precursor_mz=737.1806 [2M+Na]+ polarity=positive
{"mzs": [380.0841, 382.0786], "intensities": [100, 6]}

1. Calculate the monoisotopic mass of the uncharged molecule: 357.0947
2. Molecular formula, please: C18H16FN3O2S
3. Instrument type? Bruker timsTOF Pro 2
4. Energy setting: 20 eV
5. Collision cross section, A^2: 264.3
